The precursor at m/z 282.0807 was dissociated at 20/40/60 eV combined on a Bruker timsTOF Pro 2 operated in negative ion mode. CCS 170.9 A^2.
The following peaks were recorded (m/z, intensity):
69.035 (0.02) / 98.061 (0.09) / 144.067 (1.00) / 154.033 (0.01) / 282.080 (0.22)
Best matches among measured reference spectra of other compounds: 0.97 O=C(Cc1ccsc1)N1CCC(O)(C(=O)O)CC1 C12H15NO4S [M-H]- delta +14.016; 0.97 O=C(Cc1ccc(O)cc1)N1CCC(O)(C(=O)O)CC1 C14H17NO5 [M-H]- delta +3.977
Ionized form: [M-H]-
Computed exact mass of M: 283.0878
Formula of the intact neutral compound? C13H17NO4S
Translate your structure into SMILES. Cc1ccc(CC(=O)N2CCC(O)(C(=O)O)CC2)s1
